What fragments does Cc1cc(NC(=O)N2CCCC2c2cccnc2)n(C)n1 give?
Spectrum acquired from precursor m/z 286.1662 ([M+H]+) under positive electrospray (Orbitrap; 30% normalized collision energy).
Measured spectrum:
80.0492  2 "C5H6N+"
106.0649  3 "C7H8N+"
130.0650  3 "C9H8N+"
132.0806  8 "C9H10N+"
138.0661  100 "C6H8N3O+"
149.1072  50 "C9H13N2+"
175.0867  8 "C10H11N2O+"
